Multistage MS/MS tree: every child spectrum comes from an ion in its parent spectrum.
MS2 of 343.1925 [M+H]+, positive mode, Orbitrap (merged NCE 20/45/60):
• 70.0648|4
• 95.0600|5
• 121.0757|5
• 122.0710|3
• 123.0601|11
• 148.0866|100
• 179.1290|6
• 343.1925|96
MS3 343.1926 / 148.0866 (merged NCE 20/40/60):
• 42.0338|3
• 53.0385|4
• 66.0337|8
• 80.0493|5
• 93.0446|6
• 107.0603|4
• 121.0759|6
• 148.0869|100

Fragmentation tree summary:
C19H24FN4O+, minus C11H14FNO gives C8H10N3+
Which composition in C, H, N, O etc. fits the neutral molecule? C19H23FN4O
SMILES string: Cc1ccc(N2CC(N(C)C(=O)CCc3ccc(F)c(C)c3)C2)nn1
